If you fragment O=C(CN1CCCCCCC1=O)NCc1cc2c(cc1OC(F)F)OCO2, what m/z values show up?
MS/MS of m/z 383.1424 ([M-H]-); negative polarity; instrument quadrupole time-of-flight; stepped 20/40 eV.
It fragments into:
183.112 100
333.147 26
333.143 17
383.142 5
Collision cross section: 184.6
